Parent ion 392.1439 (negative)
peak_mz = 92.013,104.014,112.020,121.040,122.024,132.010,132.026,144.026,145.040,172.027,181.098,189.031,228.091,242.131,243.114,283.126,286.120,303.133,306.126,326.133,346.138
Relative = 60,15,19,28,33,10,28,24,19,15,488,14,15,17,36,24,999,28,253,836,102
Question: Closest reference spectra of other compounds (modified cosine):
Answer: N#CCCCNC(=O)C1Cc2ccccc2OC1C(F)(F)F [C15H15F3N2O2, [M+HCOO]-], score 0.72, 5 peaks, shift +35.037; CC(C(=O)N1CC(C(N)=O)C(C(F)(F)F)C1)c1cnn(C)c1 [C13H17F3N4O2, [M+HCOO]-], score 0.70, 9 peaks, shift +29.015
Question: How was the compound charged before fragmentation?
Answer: [M+HCOO]-
Question: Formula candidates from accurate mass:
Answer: C15H20F3N3O3 (+0.1 ppm), C18H19F2N3O2 (+3.4 ppm), C10H24ClF2N7S (-3.9 ppm), C12H22ClN7O3 (-4.5 ppm), C8H26ClN9S2 (+4.6 ppm); 62 CHNOPSFCl formulas within 10 ppm
Question: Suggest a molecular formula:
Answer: C15H20F3N3O3
Question: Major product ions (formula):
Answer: 346.138 C15H19F3N3O3-, 326.133 C15H18F2N3O3-, 306.126 C15H17FN3O3-, 286.120 C15H16N3O3-, 243.114 C14H15N2O2-, 181.098 C9H13N2O2-, 122.024 C6H4NO2-, 92.013 C5H2NO-
Question: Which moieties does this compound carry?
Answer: amide, pyrrolidine, trifluoromethyl
Question: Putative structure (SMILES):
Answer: CCC(CC)c1cc(C(=O)N2CC(C(N)=O)C(C(F)(F)F)C2)on1
Question: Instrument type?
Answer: Bruker timsTOF Pro 2
Question: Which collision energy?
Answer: stepped 20/40/60 eV
Question: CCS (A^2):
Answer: 184.5
